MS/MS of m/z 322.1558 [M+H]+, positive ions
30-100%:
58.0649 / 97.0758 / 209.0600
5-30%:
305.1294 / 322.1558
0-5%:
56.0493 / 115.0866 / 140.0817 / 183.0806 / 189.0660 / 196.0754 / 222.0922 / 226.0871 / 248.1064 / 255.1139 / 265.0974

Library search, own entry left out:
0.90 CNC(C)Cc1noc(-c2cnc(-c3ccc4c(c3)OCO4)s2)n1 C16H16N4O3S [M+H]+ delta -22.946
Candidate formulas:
C19H19N3O2 (+2.5 ppm), C11H20F5N3O2 (+3.0 ppm), C16H23ClF3N (+4.4 ppm), C13H21F2N3O4 (-4.6 ppm); 19 CHNOPSFCl formulas within 5 ppm
Write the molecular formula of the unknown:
C19H19N3O2
Precursor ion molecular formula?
C19H20N3O2+
Identify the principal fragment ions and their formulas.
305.1294 C19H17N2O2+; 183.0806 C13H11O+; 140.0817 C6H10N3O+; 58.0649 C3H8N+
Proposed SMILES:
CNC(C)Cc1noc(-c2oc3c(ccc4ccccc43)c2C)n1
Which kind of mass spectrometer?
Orbitrap ID-X
Collision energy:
NCE 30
